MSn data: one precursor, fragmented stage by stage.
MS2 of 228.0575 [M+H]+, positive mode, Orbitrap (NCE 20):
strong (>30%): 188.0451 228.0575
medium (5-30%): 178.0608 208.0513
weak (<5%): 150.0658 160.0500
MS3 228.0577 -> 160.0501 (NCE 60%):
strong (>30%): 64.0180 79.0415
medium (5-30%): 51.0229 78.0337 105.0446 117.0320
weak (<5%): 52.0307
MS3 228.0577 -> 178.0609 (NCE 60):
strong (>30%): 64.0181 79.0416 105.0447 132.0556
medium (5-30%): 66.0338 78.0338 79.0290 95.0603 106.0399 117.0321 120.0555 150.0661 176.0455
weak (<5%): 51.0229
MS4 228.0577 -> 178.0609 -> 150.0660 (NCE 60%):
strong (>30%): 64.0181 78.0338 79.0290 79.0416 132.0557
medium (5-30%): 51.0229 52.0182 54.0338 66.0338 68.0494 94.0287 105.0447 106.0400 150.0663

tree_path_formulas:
C9H8F2N3O2+ -(CH2F2O)-> C8H6N3O+
C9H8F2N3O2+ -(CF2)-> C8H8N3O2+ -(CO)-> C7H8N3O+
So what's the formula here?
C9H7F2N3O2
What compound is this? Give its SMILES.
c1nn(C)c2cc(C(=O)O)c(C(F)F)nc12
